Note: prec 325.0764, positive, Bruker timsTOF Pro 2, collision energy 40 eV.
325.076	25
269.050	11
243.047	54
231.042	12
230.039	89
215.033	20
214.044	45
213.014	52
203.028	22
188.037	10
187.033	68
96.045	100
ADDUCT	[M+H]+
CANDIDATE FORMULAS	C10H18Cl2N6S (+0.2 ppm), C15H17ClN2O2S (-2.5 ppm), C16H12N4O2S (+3.2 ppm), C11H12F4N4OS (+7.2 ppm), C13H16N4O2S2 (-7.2 ppm); 92 CHNOPSFCl formulas within 10 ppm
FORMULA	C16H12N4O2S
SMILES	Cc1cc(Cn2cnc3c(-c4ccccc4)nsc3c2=O)no1
NAME	6-[(5-methyl-1,2-oxazol-3-yl)methyl]-3-phenyl-6H,7H-[1,2]thiazolo[4,5-d]pyrimidin-7-one
